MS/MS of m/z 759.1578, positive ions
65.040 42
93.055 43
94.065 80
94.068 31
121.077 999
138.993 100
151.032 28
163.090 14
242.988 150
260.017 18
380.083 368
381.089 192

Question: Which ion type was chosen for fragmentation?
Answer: [2M+H]+
Question: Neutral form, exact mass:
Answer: 379.0757
Question: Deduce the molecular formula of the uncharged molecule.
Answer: C17H18ClN3O3S
Question: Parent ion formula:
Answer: C34H37Cl2N6O6S2+
Question: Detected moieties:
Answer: amide; sulfone; benzene ring; pyrazole; aryl chloride
Question: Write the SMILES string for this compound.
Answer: N(C(=O)C1(S(=O)(=O)c2ccc(Cl)cc2)CC1)C1CCc2[nH]ncc2C1
Question: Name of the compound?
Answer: 1-(4-chlorobenzenesulfonyl)-N-(4,5,6,7-tetrahydro-1H-indazol-5-yl)cyclopropane-1-carboxamide
Question: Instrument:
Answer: Bruker timsTOF Pro 2
Question: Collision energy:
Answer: 60 eV
Question: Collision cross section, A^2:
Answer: 255.9
